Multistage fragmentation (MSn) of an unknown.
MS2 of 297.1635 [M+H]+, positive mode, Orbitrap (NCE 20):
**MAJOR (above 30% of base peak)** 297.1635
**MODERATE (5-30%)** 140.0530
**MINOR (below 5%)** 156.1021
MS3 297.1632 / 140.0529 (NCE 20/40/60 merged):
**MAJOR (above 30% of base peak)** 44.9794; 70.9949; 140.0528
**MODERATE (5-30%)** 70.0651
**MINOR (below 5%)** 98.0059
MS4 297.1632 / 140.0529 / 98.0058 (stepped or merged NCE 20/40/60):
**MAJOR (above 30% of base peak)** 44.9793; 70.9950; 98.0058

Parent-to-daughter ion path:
C15H25N2O2S+, minus C8H15NO2 gives C7H10NS+, minus C3H6 gives C4H4NS+
Top-ranked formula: C15H24N2O2S. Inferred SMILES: CC(C)c1nc(CN2CCCC(CCC(=O)O)C2)cs1. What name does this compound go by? 3-(1-{[2-(propan-2-yl)-1,3-thiazol-4-yl]methyl}piperidin-3-yl)propanoic acid.
